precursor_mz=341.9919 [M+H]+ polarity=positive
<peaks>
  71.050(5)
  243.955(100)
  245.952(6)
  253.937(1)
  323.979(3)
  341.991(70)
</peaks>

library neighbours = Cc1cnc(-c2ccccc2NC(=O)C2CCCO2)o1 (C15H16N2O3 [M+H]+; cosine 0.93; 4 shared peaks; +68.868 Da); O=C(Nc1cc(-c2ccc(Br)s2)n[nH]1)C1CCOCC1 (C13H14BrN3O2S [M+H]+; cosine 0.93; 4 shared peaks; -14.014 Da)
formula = C12H12BrN3O2S
fragments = 243.955 C7H7BrN3S+; 71.050 C4H7O+
smiles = O=C(Nc1cc(-c2ccc(Br)s2)n[nH]1)C1CCCO1
name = N-[3-(5-bromothiophen-2-yl)-1H-pyrazol-5-yl]oxolane-2-carboxamide
instrument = Bruker timsTOF Pro 2
collision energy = 20 eV
ccs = 172.1
